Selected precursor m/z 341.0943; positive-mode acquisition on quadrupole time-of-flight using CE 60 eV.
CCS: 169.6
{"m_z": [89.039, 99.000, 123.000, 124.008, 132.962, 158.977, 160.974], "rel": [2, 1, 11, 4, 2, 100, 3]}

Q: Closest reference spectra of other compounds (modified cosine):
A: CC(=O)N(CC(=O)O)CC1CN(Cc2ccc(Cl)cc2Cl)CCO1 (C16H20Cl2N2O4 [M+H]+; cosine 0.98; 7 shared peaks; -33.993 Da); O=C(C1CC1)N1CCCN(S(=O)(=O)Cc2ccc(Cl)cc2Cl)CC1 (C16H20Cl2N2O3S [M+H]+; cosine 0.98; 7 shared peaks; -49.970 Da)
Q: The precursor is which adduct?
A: [M+H]+
Q: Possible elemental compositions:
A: C13H16F4N2O2S (+0.5 ppm), C10H15ClF2N6O3 (+2.4 ppm), C15H18Cl2N4O (+3.7 ppm); 98 CHNOPSFCl formulas within 10 ppm
Q: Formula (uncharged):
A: C15H18Cl2N4O
Q: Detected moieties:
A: amide, benzene ring, aryl chloride
Q: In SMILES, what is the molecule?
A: CC(C)N(Cc1ccc(Cl)c(Cl)c1)C(=O)CCn1cncn1
